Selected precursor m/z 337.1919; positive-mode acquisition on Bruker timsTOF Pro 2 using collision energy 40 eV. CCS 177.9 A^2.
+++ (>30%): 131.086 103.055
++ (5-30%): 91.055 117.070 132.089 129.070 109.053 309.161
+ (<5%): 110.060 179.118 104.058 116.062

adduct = [M+H]+
neutral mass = 336.1838
formula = C21H24N2O2
rdbe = 11
smiles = O=C(N1CCC(OCc2ccncc2)C1)C1(c2ccccc2)CCC1
